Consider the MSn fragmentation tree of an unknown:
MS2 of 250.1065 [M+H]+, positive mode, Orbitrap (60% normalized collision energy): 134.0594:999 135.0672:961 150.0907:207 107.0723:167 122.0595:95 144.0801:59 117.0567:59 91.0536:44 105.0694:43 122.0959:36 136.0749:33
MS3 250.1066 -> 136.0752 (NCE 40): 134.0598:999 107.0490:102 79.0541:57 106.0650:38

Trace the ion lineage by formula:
C13H16NO4+ -(C5H6O3)-> C8H10NO+
{"formula": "C13H15NO4", "smiles": "COc1ccc(C)cc1N1CC(C(=O)O)CC1=O"}
